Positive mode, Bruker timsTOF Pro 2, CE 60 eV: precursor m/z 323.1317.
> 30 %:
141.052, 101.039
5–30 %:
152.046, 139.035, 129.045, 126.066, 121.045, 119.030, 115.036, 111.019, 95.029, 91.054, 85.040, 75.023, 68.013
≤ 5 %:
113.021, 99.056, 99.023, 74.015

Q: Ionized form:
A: [M+H]+
Q: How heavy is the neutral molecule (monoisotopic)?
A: 322.1241
Q: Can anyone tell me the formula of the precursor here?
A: C15H17F2N4O2+
Q: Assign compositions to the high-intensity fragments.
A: 141.052 C8H7F2+, 121.045 C8H6F+, 115.036 C6H5F2+, 101.039 C8H5+, 91.054 C7H7+
Q: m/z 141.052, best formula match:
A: C8H7F2+
Q: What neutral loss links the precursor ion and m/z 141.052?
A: C7H10N4O2
Q: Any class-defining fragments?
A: 91.054 = benzyl/tropylium
Q: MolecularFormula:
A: C15H16F2N4O2
Q: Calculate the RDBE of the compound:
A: 9
Q: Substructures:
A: methoxy, urea, benzene ring, pyrimidine, aryl fluoride
Q: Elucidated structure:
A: N(C(=O)N(C)C(C)c1ccc(F)c(F)c1)c1cc(OC)ncn1
Q: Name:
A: 1-[1-(3,4-difluorophenyl)ethyl]-3-(6-methoxypyrimidin-4-yl)-1-methylurea
